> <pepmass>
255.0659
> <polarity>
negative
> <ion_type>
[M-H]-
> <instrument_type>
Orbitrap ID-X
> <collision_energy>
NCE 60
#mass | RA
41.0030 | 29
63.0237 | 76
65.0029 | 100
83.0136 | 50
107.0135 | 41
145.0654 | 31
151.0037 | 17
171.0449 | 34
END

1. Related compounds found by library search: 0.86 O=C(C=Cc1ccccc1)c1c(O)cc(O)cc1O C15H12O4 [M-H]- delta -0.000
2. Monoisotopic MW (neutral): 256.0736
3. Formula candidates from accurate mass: C15H12O4 (-1.5 ppm), C10H13ClN4O2 (+1.8 ppm), C8H12N6O2S (-4.2 ppm); 14 CHNOPSFCl formulas within 5 ppm
4. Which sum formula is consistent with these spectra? C15H12O4
5. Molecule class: Phenylpropanoids and polyketides > Flavonoids > Flavans
6. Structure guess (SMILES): O=C1CC(c2ccccc2)Oc2cc(O)cc(O)c21
